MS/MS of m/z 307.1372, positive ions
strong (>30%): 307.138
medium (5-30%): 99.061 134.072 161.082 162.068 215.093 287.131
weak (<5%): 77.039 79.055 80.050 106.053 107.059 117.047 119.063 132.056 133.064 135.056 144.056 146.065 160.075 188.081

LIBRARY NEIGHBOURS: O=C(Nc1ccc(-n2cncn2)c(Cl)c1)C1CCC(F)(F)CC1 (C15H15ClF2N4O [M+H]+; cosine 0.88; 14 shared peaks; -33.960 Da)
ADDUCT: [M+H]+
CANDIDATE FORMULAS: C15H16F2N4O (+2.3 ppm), C10H16F6N4 (+6.6 ppm), C12H20F2N4OS (-8.7 ppm); 33 CHNOPSFCl formulas within 10 ppm
FORMULA: C15H16F2N4O
FRAGMENTS: 287.131 C15H16FN4O+; 215.093 C11H11N4O+; 161.082 C8H9N4+; 160.075 C10H10NO+; 99.061 C6H8F+
NEUTRAL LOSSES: FH (hydrogen fluoride) to 287.131
SMILES: c1(NC(=O)C2CCC(F)(F)CC2)ccc(-n2cncn2)cc1
INSTRUMENT: Bruker timsTOF Pro 2
COLLISION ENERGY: 20/40/60 eV combined
CCS: 184.7
